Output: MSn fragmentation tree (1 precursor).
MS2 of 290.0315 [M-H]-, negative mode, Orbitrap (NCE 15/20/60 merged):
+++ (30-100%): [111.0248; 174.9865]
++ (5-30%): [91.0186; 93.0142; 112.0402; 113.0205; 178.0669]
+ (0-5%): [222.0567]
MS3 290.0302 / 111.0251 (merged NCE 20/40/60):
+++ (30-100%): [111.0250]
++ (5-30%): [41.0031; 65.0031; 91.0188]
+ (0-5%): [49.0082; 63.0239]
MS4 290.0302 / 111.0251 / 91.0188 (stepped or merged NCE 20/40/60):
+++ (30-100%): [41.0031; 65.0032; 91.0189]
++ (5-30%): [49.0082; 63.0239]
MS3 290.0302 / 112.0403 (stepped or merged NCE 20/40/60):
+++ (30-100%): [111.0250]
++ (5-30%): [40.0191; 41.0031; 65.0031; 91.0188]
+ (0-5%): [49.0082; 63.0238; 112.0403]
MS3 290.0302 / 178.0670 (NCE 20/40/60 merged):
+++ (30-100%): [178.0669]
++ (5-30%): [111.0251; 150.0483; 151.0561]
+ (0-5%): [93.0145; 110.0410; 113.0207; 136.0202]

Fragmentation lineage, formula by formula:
C11H10F2NO4S-, minus C6H4F2O2S gives C5H6NO2-
Question: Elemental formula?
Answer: C11H11F2NO4S
Question: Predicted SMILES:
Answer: O=C(O)C1CCCN1S(=O)(=O)c1c(F)cccc1F
